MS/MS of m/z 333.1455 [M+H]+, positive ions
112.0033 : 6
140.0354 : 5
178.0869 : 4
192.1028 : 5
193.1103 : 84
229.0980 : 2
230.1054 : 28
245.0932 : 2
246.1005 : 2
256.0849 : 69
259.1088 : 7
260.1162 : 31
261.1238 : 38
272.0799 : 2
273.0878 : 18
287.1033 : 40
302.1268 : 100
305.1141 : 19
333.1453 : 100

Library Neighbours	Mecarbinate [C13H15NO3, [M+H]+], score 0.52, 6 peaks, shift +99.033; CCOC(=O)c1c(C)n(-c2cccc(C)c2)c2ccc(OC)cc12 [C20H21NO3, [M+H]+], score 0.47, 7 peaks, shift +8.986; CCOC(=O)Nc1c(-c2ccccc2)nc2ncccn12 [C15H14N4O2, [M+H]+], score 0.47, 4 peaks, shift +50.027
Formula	C17H20N2O5
Precursor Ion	C17H21N2O5+
Smiles	CCOc1nc(C(=O)N2CCCc3cc(OC)cc(OC)c32)co1
Instrument	Bruker timsTOF Pro 2
Collision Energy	20 eV
Ccs	176.7
